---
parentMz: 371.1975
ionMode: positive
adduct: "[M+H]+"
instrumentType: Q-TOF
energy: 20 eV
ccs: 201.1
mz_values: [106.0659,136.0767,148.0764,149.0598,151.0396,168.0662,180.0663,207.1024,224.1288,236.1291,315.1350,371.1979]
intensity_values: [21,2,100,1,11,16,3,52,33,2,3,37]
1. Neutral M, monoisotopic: 370.1893
2. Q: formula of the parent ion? C21H27N2O4+
3. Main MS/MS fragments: 224.1288 C12H18NO3+, 207.1024 C12H15O3+, 168.0662 C8H10NO3+, 148.0764 C9H10NO+, 106.0659 C7H8N+
4. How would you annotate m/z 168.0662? C8H10NO3+
5. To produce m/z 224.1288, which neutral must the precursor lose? C9H9NO
6. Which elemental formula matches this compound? C21H26N2O4
7. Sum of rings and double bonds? 10
8. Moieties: amide; methoxy; benzene ring
9. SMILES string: COc1ccc(C(=O)NCc2ccc(NC(C)=O)cc2)c(OCC(C)C)c1
